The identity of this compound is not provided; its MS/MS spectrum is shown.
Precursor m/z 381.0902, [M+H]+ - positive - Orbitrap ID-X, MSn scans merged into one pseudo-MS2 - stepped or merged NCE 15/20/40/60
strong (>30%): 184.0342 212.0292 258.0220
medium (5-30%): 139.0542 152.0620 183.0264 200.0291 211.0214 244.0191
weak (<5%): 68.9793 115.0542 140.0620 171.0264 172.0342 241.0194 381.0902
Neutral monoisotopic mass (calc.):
380.0831
Precursor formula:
C20H17N2O4S+
Which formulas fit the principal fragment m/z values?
258.0220 C13H8NO3S+; 212.0292 C13H8OS+; 211.0214 C13H7OS+; 200.0291 C12H8OS+; 184.0342 C12H8S+; 183.0264 C12H7S+
Propose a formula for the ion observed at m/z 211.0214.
C13H7OS+
Mass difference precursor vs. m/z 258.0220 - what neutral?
C7H9NO
What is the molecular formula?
C20H16N2O4S
What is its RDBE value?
14
Which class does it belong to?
Anilides
Contained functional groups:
amide; methoxy; nitro; benzene ring
Compound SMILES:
c1cc([N+](=O)[O-])ccc1Sc1ccccc1C(=O)Nc1ccccc1OC
What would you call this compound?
RN-18
